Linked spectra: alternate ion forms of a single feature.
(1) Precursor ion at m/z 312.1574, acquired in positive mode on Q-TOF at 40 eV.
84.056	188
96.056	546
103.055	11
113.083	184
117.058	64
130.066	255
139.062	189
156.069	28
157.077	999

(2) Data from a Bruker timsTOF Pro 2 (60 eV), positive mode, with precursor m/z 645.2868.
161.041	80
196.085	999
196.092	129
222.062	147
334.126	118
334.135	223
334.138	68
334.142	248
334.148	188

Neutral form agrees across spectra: 311.1501 from 312.1574 as [M+H]+, 311.1488 from 645.2868 as [2M+Na]+.
1. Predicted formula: C15H17N7O
2. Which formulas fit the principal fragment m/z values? from the [2M+Na]+ precursor, 334.138 C15H17N7NaO+, 222.062 C11H9N3NaO+, 196.085 C10H11N3Na+, 161.041 C5H6N4NaO+
3. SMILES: Cn1ncnc1CNC(=O)NCc1ccccc1-n1cccn1
4. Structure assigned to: 3-[(1-methyl-1H-1,2,4-triazol-5-yl)methyl]-1-{[2-(1H-pyrazol-1-yl)phenyl]methyl}urea
